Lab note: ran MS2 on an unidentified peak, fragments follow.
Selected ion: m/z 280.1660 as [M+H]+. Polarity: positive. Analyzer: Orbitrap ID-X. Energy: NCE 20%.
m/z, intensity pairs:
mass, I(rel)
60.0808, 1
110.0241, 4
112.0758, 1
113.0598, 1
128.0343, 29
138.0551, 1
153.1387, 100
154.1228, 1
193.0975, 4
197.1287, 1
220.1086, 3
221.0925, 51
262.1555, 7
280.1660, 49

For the [M+H]+ case the neutral comes to 280.1660 - 1.0073 = 279.1587 Da.
Even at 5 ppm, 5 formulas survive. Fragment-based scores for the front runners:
C14H21N3O3 +1.5 ppm, 100%
C12H23F2N3S +2.3 ppm, 88%
C11H22FN3O4 -2.5 ppm, 51%
C9H22ClN7O +4.6 ppm, 60%
m/z 262.1555 fits C14H21N3O3 (as C14H20N3O2+) and rules out C12H23F2N3S.
Fragment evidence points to C14H21N3O3; deviation +1.5 ppm, 6 rings plus double bonds.
Given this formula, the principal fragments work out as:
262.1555 C14H20N3O2+, loss of water (H2O)
221.0925 C11H13N2O3+, loss of C3H9N
220.1086 C11H14N3O2+, loss of C3H8O
193.0975 C10H13N2O2+, loss of C4H9NO
153.1387 C9H17N2+, loss of C5H5NO3
110.0241 C5H4NO2+, loss of C9H18N2O
Q: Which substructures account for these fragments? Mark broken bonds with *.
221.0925 *C(=O)C1CCCN(C(=O)c2ncoc2C)C1
193.0975 *C1CCCN(C(=O)c2ncoc2C)C1
110.0241 *C(=O)c1ncoc1C
The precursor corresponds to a C14H21N3O3 species with structure CCCNC(=O)C1CCCN(C(=O)c2ncoc2C)C1.
